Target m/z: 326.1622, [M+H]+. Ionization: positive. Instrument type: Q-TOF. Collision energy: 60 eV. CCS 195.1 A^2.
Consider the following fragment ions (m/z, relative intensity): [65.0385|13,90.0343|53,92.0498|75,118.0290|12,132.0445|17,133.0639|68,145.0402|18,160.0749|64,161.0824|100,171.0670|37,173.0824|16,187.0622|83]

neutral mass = 325.1539
precursor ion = C17H20N5O2+
fragments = 187.0622 C9H7N4O+; 161.0824 C8H9N4+; 92.0498 C6H6N+
formula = C17H19N5O2
rdbe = 11
groups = amide; benzene ring
name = 3-(pentan-3-yl)-N-[3-(4H-1,2,4-triazol-4-yl)phenyl]-1,2-oxazole-5-carboxamide
smiles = CCC(CC)c1cc(C(=O)Nc2cccc(-n3cnnc3)c2)on1
